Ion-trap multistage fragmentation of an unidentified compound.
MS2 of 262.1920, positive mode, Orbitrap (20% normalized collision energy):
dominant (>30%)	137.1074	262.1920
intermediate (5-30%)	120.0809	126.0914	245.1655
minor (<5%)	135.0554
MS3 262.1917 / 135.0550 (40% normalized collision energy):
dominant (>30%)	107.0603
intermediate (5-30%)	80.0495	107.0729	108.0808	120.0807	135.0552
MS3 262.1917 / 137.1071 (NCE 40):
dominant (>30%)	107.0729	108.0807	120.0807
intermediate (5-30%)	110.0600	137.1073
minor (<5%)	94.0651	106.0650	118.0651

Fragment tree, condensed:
C15H24N3O+, minus C7H11NO gives C8H13N2+
Give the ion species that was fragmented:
[M+H]+
Give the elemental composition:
C15H23N3O
Which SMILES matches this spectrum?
Cc1ccncc1CCNC(=O)C1CCC(N)CC1
